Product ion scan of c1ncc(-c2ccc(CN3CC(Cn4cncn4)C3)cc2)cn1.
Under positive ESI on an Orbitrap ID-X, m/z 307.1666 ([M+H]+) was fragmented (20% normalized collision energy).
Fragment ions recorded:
124.087:7
169.076:48
198.102:6
238.134:2
307.166:100
